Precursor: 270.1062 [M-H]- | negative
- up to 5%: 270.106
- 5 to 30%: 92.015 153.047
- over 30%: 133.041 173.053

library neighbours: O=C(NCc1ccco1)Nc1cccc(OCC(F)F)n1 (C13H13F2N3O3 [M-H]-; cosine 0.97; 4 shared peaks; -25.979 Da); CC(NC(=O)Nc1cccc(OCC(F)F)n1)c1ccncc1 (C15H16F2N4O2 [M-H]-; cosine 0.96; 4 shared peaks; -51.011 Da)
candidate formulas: C7H21N5O2S2 (-0.7 ppm), C12H15F2N3O2 (+0.9 ppm), C13H19FNO2P (-1.0 ppm), C17H18ClN (+2.6 ppm), C9H16F3N3O3 (-3.3 ppm); 18 CHNOPSFCl formulas within 10 ppm
formula: C12H15F2N3O2
fragments: 173.053 C7H7F2N2O-, 153.047 C7H6FN2O-, 133.041 C7H5N2O-
groups: urea, pyridine
smiles: FC(F)COc1cccc(NC(=O)NCC2CC2)n1
instrument: Bruker timsTOF Pro 2
collision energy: 20 eV
ccs: 164.1
